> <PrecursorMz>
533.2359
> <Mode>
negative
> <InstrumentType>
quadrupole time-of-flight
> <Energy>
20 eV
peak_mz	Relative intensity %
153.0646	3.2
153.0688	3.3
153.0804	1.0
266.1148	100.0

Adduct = [2M-H]-
Neutral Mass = 267.1219
Formula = C12H17N3O4
Precursor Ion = C24H33N6O8-
Fragments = 266.1148 C12H16N3O4-
Smiles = Cn1cc(CCC(=O)N2CCOCC2C(=O)O)cn1
